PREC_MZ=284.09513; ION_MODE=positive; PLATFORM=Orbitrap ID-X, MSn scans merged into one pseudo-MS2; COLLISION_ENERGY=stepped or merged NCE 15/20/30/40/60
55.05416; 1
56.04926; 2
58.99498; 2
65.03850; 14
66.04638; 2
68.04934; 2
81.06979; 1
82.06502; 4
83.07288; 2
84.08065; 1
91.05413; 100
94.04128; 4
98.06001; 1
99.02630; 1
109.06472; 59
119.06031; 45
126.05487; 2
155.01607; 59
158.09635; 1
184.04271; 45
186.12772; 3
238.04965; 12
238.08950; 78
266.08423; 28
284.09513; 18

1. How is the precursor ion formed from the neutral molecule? [M+H]+
2. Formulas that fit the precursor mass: C13H17NO4S (+0.1 ppm), C11H11F2N5O2 (-0.8 ppm), C10H15F2NO6 (+3.9 ppm); 15 CHNOPSFCl formulas within 5 ppm
3. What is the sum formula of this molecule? C13H17NO4S
4. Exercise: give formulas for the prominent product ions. 266.08423 C13H16NO3S+, 238.08950 C12H16NO2S+, 184.04271 C8H10NO2S+, 155.01607 C7H7O2S+, 91.05413 C7H7+
5. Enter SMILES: N1(S(=O)(=O)c2ccc(C)cc2)CCCC(C(=O)O)C1
